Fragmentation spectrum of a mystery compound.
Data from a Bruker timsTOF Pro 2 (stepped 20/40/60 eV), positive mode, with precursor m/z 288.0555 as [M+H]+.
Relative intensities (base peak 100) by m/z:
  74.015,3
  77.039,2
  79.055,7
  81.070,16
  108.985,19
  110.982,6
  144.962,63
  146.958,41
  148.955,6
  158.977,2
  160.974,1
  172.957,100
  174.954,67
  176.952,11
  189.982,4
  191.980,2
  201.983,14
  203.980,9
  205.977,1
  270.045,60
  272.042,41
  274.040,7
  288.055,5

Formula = C13H15Cl2NO2
Smiles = CC1(O)CCN(C(=O)c2cc(Cl)cc(Cl)c2)CC1
